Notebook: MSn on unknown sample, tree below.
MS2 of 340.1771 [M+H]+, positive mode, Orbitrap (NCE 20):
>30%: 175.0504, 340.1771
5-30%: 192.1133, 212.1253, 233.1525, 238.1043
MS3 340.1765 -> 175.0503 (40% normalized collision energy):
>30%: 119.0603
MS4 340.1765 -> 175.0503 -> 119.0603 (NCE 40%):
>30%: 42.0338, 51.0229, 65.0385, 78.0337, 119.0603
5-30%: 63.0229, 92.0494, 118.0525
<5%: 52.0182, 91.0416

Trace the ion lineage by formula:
C18H22N5O2+ -(C9H15N3)-> C9H7N2O2+ -(C2O2)-> C7H7N2+
What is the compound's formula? C18H21N5O2. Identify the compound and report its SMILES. Cn1cc(-c2ccc(C(=O)N3CCC(c4ccnn4C)CC3)o2)cn1.
